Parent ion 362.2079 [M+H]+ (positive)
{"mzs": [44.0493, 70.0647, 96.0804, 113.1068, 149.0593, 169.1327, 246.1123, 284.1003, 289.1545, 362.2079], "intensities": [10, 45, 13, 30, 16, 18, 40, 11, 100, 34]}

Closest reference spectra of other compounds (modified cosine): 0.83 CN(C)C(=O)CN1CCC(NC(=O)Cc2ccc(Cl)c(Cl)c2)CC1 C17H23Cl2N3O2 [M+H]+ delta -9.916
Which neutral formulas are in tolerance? C11H29ClFN7O3 (+0.5 ppm), C19H27N3O4 (+1.3 ppm), C17H29F2N3OS (+1.9 ppm), C17H32FN3S2 (-4.3 ppm); 19 CHNOPSFCl formulas within 5 ppm
Suggest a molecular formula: C19H27N3O4
Loss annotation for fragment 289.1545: C3H7NO
Rings/DBs: 8
Groups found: amide, tertiary amine, benzene ring, piperidine
Tentative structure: c1cc2c(cc1C(C)C(=O)NC1CCN(CC(=O)N(C)C)CC1)OCO2
Instrument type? Orbitrap ID-X
Which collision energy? NCE 30%
